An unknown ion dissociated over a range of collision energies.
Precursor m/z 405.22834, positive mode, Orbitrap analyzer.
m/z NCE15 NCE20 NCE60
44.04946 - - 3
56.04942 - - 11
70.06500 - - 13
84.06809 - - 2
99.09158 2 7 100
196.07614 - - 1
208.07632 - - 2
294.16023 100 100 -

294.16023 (C18H20N3O+) rules the low-energy spectrum, and 99.09158 (C5H11N2+) rules the high-energy one.
Adduct	[M+H]+
Fragments	294.16023 C18H20N3O+, 99.09158 C5H11N2+, 70.06500 C4H8N+, 56.04942 C3H6N+
Formula	C24H28N4O2
Smiles	O=C(NC1CCCC1)N1CCN(Cc2nc3cc(-c4ccccc4)ccc3o2)CC1
